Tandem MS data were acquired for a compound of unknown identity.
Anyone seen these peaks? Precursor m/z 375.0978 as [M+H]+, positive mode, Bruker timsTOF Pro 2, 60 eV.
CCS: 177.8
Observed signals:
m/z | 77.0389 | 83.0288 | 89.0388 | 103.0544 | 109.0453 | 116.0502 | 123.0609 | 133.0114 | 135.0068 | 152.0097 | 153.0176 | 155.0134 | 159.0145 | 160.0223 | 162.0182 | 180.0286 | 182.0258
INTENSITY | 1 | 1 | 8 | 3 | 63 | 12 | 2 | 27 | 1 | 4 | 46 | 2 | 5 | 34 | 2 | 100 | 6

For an [M+H]+ ion, the uncharged species has mass 375.0978 - 1.0073 = 374.0905 Da.
Formula: C19H16F2N2O2S, +1.3 ppm, RDBE 12 (one of 153 candidates at 10 ppm).
Candidate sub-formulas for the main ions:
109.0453 C7H6F+, loss of C12H11FN2O2S; fluorobenzyl
103.0544 C8H7+, loss of C11H10F2N2O2S
89.0388 C7H5+, loss of C12H12F2N2O2S
Observed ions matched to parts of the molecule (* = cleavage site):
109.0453 *Cc1ccc(F)cc1
103.0544 *CCc1ccc(*)cc1
89.0388 *Cc1ccc(*)cc1
Structure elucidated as O=C(Cn1c(-c2ccccc2F)csc1=O)NCCc1ccc(F)cc1; its formula is C19H16F2N2O2S.
